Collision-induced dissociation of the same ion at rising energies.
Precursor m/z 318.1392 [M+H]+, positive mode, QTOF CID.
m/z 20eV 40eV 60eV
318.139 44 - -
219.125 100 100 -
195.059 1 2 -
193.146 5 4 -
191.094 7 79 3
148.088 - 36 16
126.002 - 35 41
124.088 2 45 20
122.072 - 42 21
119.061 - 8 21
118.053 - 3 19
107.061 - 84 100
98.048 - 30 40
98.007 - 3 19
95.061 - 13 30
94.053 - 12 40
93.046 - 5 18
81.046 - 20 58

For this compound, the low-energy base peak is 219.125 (C11H15N4O+) and the high-energy base peak is 107.061 (C6H7N2+).
- Proposed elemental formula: C15H19N5OS
- Any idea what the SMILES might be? CN(Cc1ncccn1)C1CCN(C(=O)Nc2ccsc2)C1
